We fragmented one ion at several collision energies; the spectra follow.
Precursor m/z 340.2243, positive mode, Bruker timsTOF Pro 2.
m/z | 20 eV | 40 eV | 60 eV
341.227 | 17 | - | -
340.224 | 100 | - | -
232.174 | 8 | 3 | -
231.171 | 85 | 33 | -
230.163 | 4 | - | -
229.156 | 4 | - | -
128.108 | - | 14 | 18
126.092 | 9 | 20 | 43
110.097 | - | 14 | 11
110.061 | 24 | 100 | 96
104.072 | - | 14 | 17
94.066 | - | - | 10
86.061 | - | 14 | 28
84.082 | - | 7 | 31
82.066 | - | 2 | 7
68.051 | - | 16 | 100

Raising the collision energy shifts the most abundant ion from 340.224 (C17H30N3O4+) to 68.051 (C4H6N+).
Q: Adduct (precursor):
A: [M+H]+
Q: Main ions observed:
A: 231.171 C11H23N2O3+, 128.108 C7H14NO+, 126.092 C7H12NO+, 110.097 C7H12N+, 110.061 C6H8NO+, 104.072 C4H10NO2+, 86.061 C4H8NO+, 84.082 C5H10N+
Q: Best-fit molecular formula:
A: C17H29N3O4
Q: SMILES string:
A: Cc1noc(C)c1CN1CC(COCC(=O)N(C)C)OC(C)(C)C1
Q: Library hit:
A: 2-({4-[(3,5-dimethyl-1,2-oxazol-4-yl)methyl]-6,6-dimethylmorpholin-2-yl}methoxy)-N,N-dimethylacetamide
